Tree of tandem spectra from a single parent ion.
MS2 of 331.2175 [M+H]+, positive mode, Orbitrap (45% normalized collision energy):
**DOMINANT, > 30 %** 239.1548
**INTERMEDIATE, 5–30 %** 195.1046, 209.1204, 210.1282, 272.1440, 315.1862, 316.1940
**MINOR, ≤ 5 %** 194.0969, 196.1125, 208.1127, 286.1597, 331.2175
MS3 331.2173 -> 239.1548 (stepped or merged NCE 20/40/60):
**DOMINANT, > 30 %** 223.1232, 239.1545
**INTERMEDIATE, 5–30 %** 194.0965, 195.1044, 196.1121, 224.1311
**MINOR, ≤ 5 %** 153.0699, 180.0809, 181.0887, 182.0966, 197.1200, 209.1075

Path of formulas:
C23H27N2+ -(C7H8)-> C16H19N2+
formula: C23H26N2
smiles: c1cc(N(C)C)ccc1C(c1ccccc1)c1ccc(N(C)C)cc1
name: Leucomalachite green
